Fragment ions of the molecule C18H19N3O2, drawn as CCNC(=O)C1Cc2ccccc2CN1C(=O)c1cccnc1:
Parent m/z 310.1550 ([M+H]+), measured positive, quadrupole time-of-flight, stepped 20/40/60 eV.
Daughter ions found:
# INTENSE (> 30 %)
78.0342 [C5H4N+],106.0290 [C6H4NO+],237.1028 [C15H13N2O+]
# MODERATE (5–30 %)
130.0660 [C9H8N+],132.0816 [C9H10N+],265.0982 [C16H13N2O2+]
# FAINT (≤ 5 %)
108.0448 [C6H6NO+]
Ion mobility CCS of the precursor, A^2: 252.9
